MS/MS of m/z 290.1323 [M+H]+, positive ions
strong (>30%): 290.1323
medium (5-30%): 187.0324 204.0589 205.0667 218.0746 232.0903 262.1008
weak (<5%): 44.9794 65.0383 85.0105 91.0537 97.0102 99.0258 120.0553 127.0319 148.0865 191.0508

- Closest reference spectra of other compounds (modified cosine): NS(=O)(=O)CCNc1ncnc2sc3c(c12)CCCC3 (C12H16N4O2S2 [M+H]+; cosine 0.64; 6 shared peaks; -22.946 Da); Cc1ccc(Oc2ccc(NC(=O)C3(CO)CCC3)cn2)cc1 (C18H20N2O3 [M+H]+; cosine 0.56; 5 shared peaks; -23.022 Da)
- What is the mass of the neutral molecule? 289.1249
- Formulas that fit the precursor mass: C15H19N3OS (+0.5 ppm), C10H22F2NO4P (-1.5 ppm), C14H21ClFNO2 (+1.9 ppm), C13H21FNO3P (+2.5 ppm), C10H14F3N7 (-4.3 ppm); 12 CHNOPSFCl formulas within 5 ppm
- Anyone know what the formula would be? C15H19N3OS
- What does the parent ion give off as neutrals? C2H4 (ethylene) to 262.1008
- Proposed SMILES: CCNc1cc(-c2nc(C3CCOCC3)cs2)ccn1
- Instrument: Orbitrap ID-X, MSn scans merged into one pseudo-MS2
- Collision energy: stepped or merged NCE 20/40/60
